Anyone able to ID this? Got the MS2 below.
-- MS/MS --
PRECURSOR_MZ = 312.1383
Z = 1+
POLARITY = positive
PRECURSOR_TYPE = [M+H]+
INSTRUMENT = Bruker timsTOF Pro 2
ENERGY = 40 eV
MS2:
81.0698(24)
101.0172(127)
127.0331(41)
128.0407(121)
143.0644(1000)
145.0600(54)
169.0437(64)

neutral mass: 311.1304
precursor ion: C14H22N3O3S+
fragments: 143.0644 C6H11N2S+; 128.0407 C5H8N2S+; 101.0172 C3H5N2S+
formula: C14H21N3O3S
rdbe: 6
groups: carboxylic acid; urea; thiazole
smiles: CC(C)c1cnc(NC(=O)NC2CCC(C(=O)O)CC2)s1
